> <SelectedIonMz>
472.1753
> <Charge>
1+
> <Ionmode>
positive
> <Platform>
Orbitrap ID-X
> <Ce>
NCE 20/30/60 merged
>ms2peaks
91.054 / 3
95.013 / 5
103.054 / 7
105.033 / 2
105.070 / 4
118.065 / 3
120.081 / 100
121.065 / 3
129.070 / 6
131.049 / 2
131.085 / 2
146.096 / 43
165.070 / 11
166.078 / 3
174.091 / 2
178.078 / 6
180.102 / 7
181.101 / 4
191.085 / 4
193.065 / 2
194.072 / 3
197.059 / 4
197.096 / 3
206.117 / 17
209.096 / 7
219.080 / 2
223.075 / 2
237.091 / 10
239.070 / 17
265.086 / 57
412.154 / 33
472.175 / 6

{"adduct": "[M+H]+", "fragments": "265.086 C17H13O3+, 146.096 C10H12N+, 120.081 C8H10N+", "diagnostic_ions": "120.081 = phenylalanine immonium", "formula": "C28H25NO6", "rdbe": "17", "groups": "ester, amide, methoxy, benzene ring", "name": "EiM07-19709", "smiles": "c1ccccc1-c1cc(=O)oc2cc(OC(C)C(=O)NC(Cc3ccccc3)C(=O)OC)ccc12"}
